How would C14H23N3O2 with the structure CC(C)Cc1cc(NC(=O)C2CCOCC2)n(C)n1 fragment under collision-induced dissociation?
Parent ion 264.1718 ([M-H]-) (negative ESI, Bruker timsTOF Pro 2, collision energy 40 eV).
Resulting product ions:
Strong: m/z 152.1192, 137.0956
Medium: m/z 264.1732, 150.1028, 221.1179
Weak: m/z 94.0415, 164.0837, 83.0499
Ion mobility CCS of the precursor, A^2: 173.0
